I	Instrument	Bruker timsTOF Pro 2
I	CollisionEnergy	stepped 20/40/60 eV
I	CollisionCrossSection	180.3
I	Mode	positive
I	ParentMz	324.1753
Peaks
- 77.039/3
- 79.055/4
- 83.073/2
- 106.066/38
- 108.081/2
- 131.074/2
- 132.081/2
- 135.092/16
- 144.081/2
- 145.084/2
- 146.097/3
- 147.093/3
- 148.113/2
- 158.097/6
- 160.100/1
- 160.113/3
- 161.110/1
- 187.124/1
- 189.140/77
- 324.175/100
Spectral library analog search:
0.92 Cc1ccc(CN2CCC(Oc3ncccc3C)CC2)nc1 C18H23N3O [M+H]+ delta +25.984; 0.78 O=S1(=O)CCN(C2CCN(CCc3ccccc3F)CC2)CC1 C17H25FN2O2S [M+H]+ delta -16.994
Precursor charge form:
[M+H]+
Possible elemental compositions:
C14H30NO3PS (-1.2 ppm), C13H24ClF2N5 (-2.5 ppm), C16H25N3O2S (+3.9 ppm); 27 CHNOPSFCl formulas within 10 ppm
Which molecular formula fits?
C16H25N3O2S
Resolved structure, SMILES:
Cc1cccnc1CN1CCC(N2CCS(=O)(=O)CC2)CC1
